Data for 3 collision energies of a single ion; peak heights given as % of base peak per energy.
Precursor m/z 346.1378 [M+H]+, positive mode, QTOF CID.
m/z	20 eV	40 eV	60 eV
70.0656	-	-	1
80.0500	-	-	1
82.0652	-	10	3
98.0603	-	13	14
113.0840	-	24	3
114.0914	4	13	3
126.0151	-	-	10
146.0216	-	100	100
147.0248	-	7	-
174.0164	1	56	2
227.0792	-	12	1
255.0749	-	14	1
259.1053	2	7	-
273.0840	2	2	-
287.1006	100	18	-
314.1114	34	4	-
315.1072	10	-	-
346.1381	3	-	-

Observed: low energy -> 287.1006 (C13H14F3N2O2+) base peak; high energy -> 146.0216 (C6H3F3N+) base peak.
Fragmentation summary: 314.1114 C14H15F3N3O2+; 287.1006 C13H14F3N2O2+; 255.0749 C12H10F3N2O+; 227.0792 C11H10F3N2+; 174.0164 C7H3F3NO+; 146.0216 C6H3F3N+; 114.0914 C6H12NO+; 113.0840 C6H11NO+. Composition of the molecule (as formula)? C15H18F3N3O3. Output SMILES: CNC(=O)C1(COC)CCCN1C(=O)c1ncccc1C(F)(F)F.
